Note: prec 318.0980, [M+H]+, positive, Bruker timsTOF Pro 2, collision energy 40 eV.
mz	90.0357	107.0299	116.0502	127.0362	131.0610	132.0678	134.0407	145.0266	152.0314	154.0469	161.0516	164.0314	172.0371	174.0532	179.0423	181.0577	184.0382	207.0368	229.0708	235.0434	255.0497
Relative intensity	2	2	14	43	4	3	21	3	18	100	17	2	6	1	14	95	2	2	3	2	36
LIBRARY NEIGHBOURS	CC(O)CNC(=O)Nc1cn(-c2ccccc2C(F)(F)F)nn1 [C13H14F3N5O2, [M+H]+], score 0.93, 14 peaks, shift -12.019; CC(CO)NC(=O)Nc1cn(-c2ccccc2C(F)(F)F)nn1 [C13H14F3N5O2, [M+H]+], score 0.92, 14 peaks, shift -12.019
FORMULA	C12H11F4N5O
FRAGMENTS	255.0497 C10H6F3N4O+
GROUPS	urea; benzene ring; trifluoromethyl
SMILES	FC(F)(F)c1ccccc1-n1cc(NC(=O)NCCF)nn1
